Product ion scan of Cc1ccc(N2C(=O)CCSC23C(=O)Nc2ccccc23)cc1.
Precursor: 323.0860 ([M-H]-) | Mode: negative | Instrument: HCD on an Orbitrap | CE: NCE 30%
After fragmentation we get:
251.0628 [100]
162.0005 [47] [C8H4NOS-]
190.0316 [41] [C10H8NOS-]
216.0107 [11]
235.0857 [9] [C15H11N2O-]
188.0161 [8] [C10H6NOS-]
157.0521 [8] [C10H7NO-]
123.0264 [5] [C7H7S-]
263.1171 [5] [C17H15N2O-]
106.0657 [3] [C7H8N-]
251.0941 [3] [C16H13NO2-]
